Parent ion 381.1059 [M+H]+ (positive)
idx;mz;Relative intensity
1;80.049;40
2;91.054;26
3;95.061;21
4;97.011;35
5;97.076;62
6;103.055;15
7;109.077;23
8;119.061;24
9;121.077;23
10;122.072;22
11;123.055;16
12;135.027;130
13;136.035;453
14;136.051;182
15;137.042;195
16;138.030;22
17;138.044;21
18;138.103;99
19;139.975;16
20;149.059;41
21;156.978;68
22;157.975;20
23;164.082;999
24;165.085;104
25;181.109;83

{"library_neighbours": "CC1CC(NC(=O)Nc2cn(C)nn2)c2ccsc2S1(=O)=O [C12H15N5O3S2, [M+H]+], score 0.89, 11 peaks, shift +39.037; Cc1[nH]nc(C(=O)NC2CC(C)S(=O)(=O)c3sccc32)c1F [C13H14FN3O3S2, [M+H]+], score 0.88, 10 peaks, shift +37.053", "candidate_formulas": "C11H24O12S (-0.6 ppm), C16H20N4O3S2 (+2.5 ppm), C21H14F6 (-3.5 ppm); 166 CHNOPSFCl formulas within 10 ppm", "formula": "C16H20N4O3S2", "rdbe": "9", "smiles": "CC1CC(NC(=O)Nc2cn(C)nc2C2CC2)c2ccsc2S1(=O)=O", "instrument": "Bruker timsTOF Pro 2", "collision_energy": "40 eV", "ccs": "185.5"}
